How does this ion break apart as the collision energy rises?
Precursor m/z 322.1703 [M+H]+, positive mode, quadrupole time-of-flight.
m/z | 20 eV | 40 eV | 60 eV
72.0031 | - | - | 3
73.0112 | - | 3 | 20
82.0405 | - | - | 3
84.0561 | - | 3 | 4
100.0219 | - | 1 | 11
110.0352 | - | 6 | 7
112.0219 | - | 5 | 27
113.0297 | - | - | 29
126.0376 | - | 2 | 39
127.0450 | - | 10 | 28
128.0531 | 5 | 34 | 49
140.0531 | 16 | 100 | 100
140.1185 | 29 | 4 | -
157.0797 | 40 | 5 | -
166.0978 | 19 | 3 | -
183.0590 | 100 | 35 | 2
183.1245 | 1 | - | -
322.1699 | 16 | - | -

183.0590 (C8H11N2OS+) dominates at low energy and 140.0531 (C7H10NS+) at high energy.
{"fragments": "183.0590 C8H11N2OS+; 166.0978 C8H12N3O+; 157.0797 C7H13N2S+; 140.1185 C7H14N3+; 140.0531 C7H10NS+; 128.0531 C6H10NS+; 127.0450 C6H9NS+; 126.0376 C6H8NS+", "formula": "C15H23N5OS", "smiles": "Cc1csc(C(C)CNC(=O)Nc2cnn(CC(C)C)c2)n1", "name": "1-[2-(4-methyl-1,3-thiazol-2-yl)propyl]-3-[1-(2-methylpropyl)-1H-pyrazol-4-yl]urea"}
